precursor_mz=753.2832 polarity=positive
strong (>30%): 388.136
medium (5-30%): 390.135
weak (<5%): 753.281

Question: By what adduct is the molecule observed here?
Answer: [2M+Na]+
Question: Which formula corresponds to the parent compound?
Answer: C19H24FNO3S
Question: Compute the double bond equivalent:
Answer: 8
Question: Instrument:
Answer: Bruker timsTOF Pro 2
Question: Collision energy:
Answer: 20 eV
Question: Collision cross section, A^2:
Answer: 273.0
